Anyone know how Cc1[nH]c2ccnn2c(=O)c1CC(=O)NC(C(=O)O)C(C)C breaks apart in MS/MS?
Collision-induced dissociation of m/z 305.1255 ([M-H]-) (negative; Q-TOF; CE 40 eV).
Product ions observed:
mass=90.035 | intensity=4 | ion=C6H4N-
mass=116.071 | intensity=36 | ion=C5H10NO2-
mass=131.037 | intensity=3
mass=132.047 | intensity=19
mass=148.052 | intensity=2 | ion=C7H6N3O-
mass=160.051 | intensity=100 | ion=C8H6N3O-
mass=162.067 | intensity=4 | ion=C8H8N3O-
mass=187.038 | intensity=3
mass=188.046 | intensity=62 | ion=C9H6N3O2-
